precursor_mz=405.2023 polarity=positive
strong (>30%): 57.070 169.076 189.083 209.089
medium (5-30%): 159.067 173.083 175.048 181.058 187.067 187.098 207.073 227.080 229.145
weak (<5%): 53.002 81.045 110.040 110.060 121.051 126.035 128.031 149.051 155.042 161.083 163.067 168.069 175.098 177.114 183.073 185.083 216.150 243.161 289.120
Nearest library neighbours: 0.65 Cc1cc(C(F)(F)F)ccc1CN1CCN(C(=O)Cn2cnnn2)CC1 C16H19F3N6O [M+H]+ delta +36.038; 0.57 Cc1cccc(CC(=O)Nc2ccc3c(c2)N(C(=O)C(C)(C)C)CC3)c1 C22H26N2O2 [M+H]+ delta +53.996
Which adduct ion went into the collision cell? [M+H]+
Enter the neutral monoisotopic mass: 404.1936
Provide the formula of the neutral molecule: C20H23F3N6
Which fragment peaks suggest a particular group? 57.070 = butyl cation
What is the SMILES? C1(c2nnc3ccc(C(C)(C)C)nn23)CCN(c2ncccc2C(F)(F)F)CC1
Proposed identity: 2-(4-{6-tert-butyl-[1,2,4]triazolo[4,3-b]pyridazin-3-yl}piperidin-1-yl)-3-(trifluoromethyl)pyridine
Which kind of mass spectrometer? Orbitrap ID-X
Collision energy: 60% (normalized)
